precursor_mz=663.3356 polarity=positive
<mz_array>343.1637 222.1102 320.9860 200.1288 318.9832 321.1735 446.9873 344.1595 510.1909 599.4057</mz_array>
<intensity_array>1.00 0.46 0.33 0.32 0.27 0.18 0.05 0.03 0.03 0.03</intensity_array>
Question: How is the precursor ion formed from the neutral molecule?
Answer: [2M+Na]+
Question: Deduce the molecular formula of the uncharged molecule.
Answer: C17H24N2O4
Question: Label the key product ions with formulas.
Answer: 343.1637 C17H24N2NaO4+, 222.1102 C10H17NNaO3+, 200.1288 C10H18NO3+
Question: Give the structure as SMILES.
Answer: Cc1cc(C)c(C(=O)N2CCC(C3CCC(C(=O)O)O3)CC2)[nH]1
Question: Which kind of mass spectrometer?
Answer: Bruker timsTOF Pro 2
Question: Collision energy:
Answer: 60 eV
Question: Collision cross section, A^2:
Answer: 289.3
